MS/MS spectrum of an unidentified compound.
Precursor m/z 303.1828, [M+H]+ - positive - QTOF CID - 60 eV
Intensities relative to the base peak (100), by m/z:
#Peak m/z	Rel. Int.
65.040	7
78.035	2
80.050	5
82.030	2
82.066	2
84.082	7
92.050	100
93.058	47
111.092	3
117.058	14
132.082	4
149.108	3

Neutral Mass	302.1743
Fragments	117.058 C8H7N+; 93.058 C6H7N+; 92.050 C6H6N+; 84.082 C5H10N+; 65.040 C5H5+
Formula	C16H22N4O2
Rdbe	8
Smiles	O=C1NCCCCC1NC(=O)N(Cc1ccccn1)C1CC1
Name	3-cyclopropyl-1-(2-oxoazepan-3-yl)-3-[(pyridin-2-yl)methyl]urea
